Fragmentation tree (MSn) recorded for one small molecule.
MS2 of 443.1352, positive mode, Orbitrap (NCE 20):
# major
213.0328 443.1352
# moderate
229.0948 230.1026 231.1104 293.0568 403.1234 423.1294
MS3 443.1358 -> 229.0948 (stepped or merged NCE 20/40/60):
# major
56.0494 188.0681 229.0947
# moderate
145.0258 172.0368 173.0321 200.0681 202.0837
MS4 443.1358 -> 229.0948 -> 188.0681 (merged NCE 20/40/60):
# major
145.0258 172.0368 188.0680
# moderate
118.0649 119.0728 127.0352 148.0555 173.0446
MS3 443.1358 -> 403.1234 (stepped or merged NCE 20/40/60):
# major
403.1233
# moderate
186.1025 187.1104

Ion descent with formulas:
C19H22F3N4O3S+ -(C8H10N2O3S)-> C11H12F3N2+ -(C2H3N)-> C9H9F3N+
C19H22F3N4O3S+ -(F2H2)-> C19H20FN4O3S+
- Adduct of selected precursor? [M+H]+
- Top-ranked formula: C19H21F3N4O3S
- SMILES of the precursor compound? O=C1NCCCn2cc(S(=O)(=O)N3CCN(c4cccc(C(F)(F)F)c4)CC3)cc21
- Name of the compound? 8-({4-[3-(TRIFLUOROMETHYL)PHENYL]PIPERAZIN-1-YL}SULFONYL)-1H,2H,3H,4H,5H-PYRROLO[1,2-A][1,4]DIAZEPIN-1-ONE
